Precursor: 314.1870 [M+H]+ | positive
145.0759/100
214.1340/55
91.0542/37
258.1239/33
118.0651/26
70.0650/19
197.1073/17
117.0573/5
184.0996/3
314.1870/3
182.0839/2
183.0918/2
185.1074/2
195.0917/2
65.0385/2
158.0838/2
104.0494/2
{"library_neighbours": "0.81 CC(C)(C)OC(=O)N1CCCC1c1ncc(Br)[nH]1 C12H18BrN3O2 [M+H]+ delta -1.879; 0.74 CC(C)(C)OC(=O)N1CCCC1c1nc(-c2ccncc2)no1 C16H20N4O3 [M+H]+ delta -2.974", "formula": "C18H23N3O2", "diagnostic_ions": "70.0650 = pyrrolinium (proline/pyrrolidine immonium)", "rdbe": "9", "smiles": "CC(C)(C)OC(=O)N1CCCC1c1ncc(-c2ccccc2)[nH]1", "instrument": "Orbitrap ID-X, MSn scans merged into one pseudo-MS2", "collision_energy": "stepped or merged NCE 15/20/40/60"}
